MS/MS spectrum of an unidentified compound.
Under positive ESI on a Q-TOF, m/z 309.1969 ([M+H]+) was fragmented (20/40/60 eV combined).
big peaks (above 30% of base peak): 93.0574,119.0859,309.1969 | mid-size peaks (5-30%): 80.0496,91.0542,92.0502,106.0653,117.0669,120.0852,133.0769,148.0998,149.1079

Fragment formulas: 149.1079 C9H13N2+; 133.0769 C8H9N2+; 119.0859 C9H11+; 106.0653 C7H8N+; 93.0574 C6H7N+; 92.0502 C6H6N+; 91.0542 C7H7+; 80.0496 C5H6N+
How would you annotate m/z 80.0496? C5H6N+
List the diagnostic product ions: 91.0542 = benzyl/tropylium
Deduce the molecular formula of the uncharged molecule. C20H24N2O
Structure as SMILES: Cc1ccccc1C(C)CC(=O)N(Cc1ccncc1)C1CC1
Exam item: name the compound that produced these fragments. N-cyclopropyl-3-(2-methylphenyl)-N-[(pyridin-4-yl)methyl]butanamide
